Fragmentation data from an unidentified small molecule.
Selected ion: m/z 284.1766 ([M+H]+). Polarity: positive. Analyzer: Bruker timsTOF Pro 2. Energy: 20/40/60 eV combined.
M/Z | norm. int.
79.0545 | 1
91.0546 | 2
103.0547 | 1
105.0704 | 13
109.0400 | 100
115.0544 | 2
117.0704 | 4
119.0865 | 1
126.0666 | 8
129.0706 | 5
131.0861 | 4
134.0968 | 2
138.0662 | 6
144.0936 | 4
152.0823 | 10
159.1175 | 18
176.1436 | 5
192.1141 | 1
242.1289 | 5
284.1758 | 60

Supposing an [M+H]+ ion, M works out to 284.1766 - 1.0073 = 283.1693 Da.
Of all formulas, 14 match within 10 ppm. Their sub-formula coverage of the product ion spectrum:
C14H22FN3O2 -1.0 ppm, 94%
C17H21N3O +3.0 ppm, 100%
C14H25N3OS -8.9 ppm, 94%
The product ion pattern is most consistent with C17H21N3O (mass error +3.0 ppm, RDBE 9).
Fragments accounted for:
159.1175 C12H15+, loss of C5H7N3O
152.0823 C7H10N3O+, loss of C10H12
126.0666 C5H8N3O+, loss of C12H14
109.0400 C5H5N2O+, loss of C12H17N
105.0704 C8H9+, loss of C9H13N3O
We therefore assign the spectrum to Cc1cc(C(=O)N2CC(c3ccccc3C)CC2C)[nH]n1, a compound of formula C17H21N3O.
Note: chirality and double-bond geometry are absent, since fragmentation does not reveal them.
